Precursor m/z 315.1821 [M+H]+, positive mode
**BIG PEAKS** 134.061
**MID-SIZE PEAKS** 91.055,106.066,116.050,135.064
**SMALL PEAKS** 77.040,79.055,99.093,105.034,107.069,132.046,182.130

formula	C17H22N4O2
fragments	134.061 C8H8NO+; 116.050 C8H6N+; 106.066 C7H8N+
groups	amide, tertiary amine, aniline nitrogen, benzene ring, piperazine
smiles	CNc1ccccc1C(=O)N1CCN(Cc2cc(C)on2)CC1
instrument	Bruker timsTOF Pro 2
collision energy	40 eV
ccs	168.4
